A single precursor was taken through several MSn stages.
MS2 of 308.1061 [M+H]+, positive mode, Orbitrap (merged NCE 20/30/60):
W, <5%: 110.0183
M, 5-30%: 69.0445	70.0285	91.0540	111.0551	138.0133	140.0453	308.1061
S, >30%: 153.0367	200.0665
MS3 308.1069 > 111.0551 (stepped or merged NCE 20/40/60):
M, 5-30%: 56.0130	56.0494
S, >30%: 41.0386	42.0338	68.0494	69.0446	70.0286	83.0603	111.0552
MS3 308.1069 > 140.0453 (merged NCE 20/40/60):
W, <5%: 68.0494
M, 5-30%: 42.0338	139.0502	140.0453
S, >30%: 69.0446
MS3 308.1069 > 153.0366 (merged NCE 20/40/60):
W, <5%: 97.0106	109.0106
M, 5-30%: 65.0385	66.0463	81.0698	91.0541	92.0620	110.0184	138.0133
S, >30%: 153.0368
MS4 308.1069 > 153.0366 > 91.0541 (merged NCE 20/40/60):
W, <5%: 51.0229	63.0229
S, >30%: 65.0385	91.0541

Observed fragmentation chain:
C14H18N3O3S+ -(C9H11NO2S)-> C5H7N2O+
C14H18N3O3S+ -(C9H12OS)-> C5H6N3O2+
C14H18N3O3S+ -(C6H9N3O2)-> C8H9OS+ -(CH2OS)-> C7H7+
Composition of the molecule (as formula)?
C14H17N3O3S
Tentative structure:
CCc1sc(C(=O)N2CCN3C(=O)NC(=O)C3C2)cc1C
